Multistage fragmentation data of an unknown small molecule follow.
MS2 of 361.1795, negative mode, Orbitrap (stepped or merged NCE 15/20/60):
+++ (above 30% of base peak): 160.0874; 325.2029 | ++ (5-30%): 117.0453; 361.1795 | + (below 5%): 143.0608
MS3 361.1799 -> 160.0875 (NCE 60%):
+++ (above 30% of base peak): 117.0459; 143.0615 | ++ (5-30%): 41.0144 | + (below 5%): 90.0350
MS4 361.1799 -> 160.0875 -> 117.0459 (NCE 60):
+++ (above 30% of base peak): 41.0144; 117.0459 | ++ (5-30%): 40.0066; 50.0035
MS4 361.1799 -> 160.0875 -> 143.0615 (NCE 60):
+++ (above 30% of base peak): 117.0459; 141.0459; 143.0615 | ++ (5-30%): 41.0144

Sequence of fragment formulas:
C19H26ClN4O- -(C10H16ClNO)-> C9H10N3- -(C2H5N)-> C7H5N2-
C19H26ClN4O- -(C10H16ClNO)-> C9H10N3- -(H3N)-> C9H7N2-
Precursor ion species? [M+Cl]-
Formula: C19H26N4O
Annotation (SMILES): CC(NC(=O)NC1CCC2CCCC2C1)c1nc2ccccc2[nH]1
